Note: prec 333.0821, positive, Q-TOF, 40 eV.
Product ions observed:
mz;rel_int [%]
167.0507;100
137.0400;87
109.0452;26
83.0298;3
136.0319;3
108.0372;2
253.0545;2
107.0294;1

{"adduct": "[M+H]+", "formula": "C15H13FN4O2S", "groups": "ester, methoxy, thioether, benzene ring, pyrazole, pyrimidine, aryl fluoride", "smiles": "c1nc(SCc2cc(C(=O)OC)ccc2F)c2cnn(C)c2n1"}
